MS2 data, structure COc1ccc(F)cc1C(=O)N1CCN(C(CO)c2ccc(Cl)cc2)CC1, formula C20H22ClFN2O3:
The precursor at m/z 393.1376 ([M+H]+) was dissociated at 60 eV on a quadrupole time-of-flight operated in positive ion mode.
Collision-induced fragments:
strong (>30%): 102.047 [C8H6+] 137.016 [C8H6Cl+] 153.035 [C8H6FO2+]
medium (5-30%): 75.024 77.039 91.055 95.030 [C6H4F+] 97.045 [C6H6F+] 101.039 110.017 138.013
weak (<5%): 113.016
